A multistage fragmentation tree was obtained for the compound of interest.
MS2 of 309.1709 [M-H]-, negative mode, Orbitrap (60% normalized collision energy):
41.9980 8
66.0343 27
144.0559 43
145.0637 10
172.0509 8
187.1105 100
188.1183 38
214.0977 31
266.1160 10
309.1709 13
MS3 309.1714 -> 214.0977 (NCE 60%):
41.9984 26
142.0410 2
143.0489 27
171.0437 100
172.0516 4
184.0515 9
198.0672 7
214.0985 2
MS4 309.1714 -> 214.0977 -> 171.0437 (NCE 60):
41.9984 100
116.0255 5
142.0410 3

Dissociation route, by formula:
C18H21N4O- -(C6H9N)-> C12H12N3O- -(C3H7)-> C9H5N3O-
Question: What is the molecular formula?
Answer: C18H22N4O
Question: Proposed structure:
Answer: CC(C)Cc1nc2ccc(NC(=O)C(C)n3cccc3)cc2[nH]1
